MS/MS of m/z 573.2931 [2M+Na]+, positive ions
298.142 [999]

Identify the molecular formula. C16H21NO3. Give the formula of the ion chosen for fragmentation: C32H42N2NaO6+. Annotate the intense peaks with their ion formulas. 298.142 C16H21NNaO3+. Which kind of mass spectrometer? Bruker timsTOF Pro 2. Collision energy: 40 eV. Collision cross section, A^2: 245.9.
